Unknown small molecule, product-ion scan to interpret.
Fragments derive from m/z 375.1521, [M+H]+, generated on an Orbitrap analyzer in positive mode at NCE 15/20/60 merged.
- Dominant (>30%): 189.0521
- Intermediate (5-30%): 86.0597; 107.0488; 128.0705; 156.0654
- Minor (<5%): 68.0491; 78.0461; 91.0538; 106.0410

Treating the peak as [M+H]+ leaves a neutral of 375.1521 - 1.0073 = 374.1448 Da.
Elemental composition C17H21F3N2O4 (-1.4 ppm, RDBE 7), picked from 50 formulas within 5 ppm.
Main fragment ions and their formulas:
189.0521 C9H8F3O+, loss of C8H14N2O3
156.0654 C7H10NO3+, loss of C10H12F3NO
128.0705 C6H10NO2+, loss of C11H12F3NO2
107.0488 C7H7O+, loss of C10H15F3N2O3; hydroxybenzyl
86.0597 C4H8NO+, loss of C13H14F3NO3
78.0461 C6H6+, loss of C11H16F3N2O4
These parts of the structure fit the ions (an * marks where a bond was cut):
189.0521 *Cc1ccc(OCC(F)(F)F)cc1
156.0654 *C(=O)C1CC(O)CN1C(C)=O
128.0705 *C1CC(O)CN1C(C)=O
86.0597 *C1CC(O)CN1*
The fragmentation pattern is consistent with CC(=O)N1CC(O)CC1C(=O)N(C)Cc1ccc(OCC(F)(F)F)cc1, formula C17H21F3N2O4.
